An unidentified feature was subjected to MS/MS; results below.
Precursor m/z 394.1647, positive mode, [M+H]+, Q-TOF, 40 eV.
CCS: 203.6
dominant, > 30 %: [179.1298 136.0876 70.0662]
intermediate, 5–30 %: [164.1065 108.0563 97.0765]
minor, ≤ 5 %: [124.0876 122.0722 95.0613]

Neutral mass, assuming [M+H]+: 394.1647 - 1.0073 = 393.1574 Da.
112 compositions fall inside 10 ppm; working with C18H24ClN5O3 (+1.7 ppm; RDBE 9).
Assign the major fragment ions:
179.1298 C9H15N4+, loss of C9H10ClNO3
136.0876 C7H10N3+, loss of C11H15ClN2O3
122.0722 C6H8N3+, loss of C12H17ClN2O3
108.0563 C5H6N3+, loss of C13H19ClN2O3
97.0765 C5H9N2+, loss of C13H16ClN3O3
95.0613 C5H7N2+, loss of C13H18ClN3O3
70.0662 C4H8N+, loss of C14H17ClN4O3
The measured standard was N-(4-chloro-2,5-dimethoxyphenyl)-2-[4-(1-methyl-1H-pyrazol-4-yl)piperazin-1-yl]acetamide (C18H24ClN5O3), SMILES COc1cc(NC(=O)CN2CCN(c3cnn(C)c3)CC2)c(OC)cc1Cl.
